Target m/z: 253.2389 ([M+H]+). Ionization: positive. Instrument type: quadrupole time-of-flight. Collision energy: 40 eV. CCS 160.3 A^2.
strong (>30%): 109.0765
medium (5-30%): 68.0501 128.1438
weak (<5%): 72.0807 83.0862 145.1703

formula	C14H28N4
smiles	Cc1n[nH]c(C)c1CNCC(CC(C)C)N(C)C
